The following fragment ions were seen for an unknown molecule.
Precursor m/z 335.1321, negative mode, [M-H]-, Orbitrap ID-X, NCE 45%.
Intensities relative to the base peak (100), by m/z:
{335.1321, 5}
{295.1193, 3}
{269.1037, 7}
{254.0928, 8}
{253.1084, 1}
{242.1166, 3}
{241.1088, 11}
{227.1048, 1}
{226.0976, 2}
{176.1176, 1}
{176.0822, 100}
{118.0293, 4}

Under [M-H]-, neutral M equals 335.1321 + 1.0073 = 336.1394 Da.
30 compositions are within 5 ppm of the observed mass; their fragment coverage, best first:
C16H18F2N4O2 -1.2 ppm, 96%
C11H21FN6O3S +4.1 ppm, 92%
C8H22F2N6O4S +0.7 ppm, 91%
C8H20ClF3N8O -2.1 ppm, 89%
C9H15F3N10O +3.4 ppm, 87%
Evidence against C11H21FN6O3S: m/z 269.1037 is matched only by C14H13N4O2- from C16H18F2N4O2.
best_formula=C16H18F2N4O2 ppm_error=-1.2 rdbe=9
Formulas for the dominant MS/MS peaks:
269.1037 C14H13N4O2-, loss of C2H4F2
254.0928 C14H12N3O2-, loss of C2H5F2N
241.1088 C13H13N4O-, loss of C3H4F2O
176.0822 C9H10N3O-, loss of C7H7F2NO
118.0293 C7H4NO-, loss of C9H13F2N3O
Bond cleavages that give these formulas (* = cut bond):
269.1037 *Oc1ccc(C(=O)Nc2cc(C3CCCC3)[nH]n2)cn1
176.0822 *C(=O)Nc1cc(C2CCCC2)[nH]n1
So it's O=C(Nc1cc(C2CCCC2)[nH]n1)c1ccc(OCC(F)F)nc1, which fits C16H18F2N4O2.
